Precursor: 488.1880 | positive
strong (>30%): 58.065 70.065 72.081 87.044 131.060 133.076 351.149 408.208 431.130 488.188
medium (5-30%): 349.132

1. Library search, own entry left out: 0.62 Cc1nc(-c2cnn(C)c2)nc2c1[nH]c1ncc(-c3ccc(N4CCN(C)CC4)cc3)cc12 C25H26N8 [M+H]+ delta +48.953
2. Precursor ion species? [M+H]+
3. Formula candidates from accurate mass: C19H35FNO8PS (+0.5 ppm), C12H30ClF3N9O4P (+1.7 ppm), C25H25N7O2S (+3.4 ppm), C16H34ClF3N3O6P (-3.8 ppm), C17H35ClN5O5PS (+4.6 ppm); 137 CHNOPSFCl formulas within 5 ppm
4. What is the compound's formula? C25H25N7O2S
5. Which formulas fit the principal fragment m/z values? 431.130 C22H19N6O2S+; 408.208 C25H24N6+; 58.065 C3H8N+
6. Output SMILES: CN1CCN(c2ccc3nc(-c4ccc5nc(-c6ccc(S(N)(=O)=O)cc6)[nH]c5c4)[nH]c3c2)CC1
7. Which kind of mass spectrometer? Orbitrap ID-X
8. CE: 60% (normalized)
